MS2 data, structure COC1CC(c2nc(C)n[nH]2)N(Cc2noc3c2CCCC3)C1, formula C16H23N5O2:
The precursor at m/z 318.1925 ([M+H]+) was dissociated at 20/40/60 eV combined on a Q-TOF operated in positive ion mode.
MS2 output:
mz,height (%),Ion
80.0506,7,C5H6N+
84.0561,3,C3H6N3+
86.0607,7,C4H8NO+
110.0719,7,C5H8N3+
134.0724,12,C7H8N3+
136.0762,2,C8H10NO+
136.0878,2,C7H10N3+
158.0972,3,
163.0986,9,C8H11N4+
175.1243,2,C11H15N2+
185.1081,5,C12H13N2+
195.1250,53,C9H15N4O+
203.1186,23,C12H15N2O+
235.1445,62,C13H19N2O2+
286.1664,4,C15H20N5O+
318.1926,100,C16H24N5O2+
CCS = 178.5
